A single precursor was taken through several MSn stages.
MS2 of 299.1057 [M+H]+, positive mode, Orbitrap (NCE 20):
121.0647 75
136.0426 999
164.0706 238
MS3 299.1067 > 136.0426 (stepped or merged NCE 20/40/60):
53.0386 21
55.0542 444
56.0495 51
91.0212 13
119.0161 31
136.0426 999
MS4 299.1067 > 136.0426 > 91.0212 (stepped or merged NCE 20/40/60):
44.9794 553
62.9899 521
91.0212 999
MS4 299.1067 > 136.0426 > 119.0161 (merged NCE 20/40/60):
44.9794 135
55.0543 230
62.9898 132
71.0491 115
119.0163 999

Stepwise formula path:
C13H19N2O4S+ -(C9H9NO2)-> C4H10NO2S+ -(CH3NO)-> C3H7OS+
C13H19N2O4S+ -(C9H9NO2)-> C4H10NO2S+ -(H3N)-> C4H7O2S+
{"formula": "C13H18N2O4S", "smiles": "O=C(NCCc1ccc(O)cc1)NC1CCS(=O)(=O)C1"}
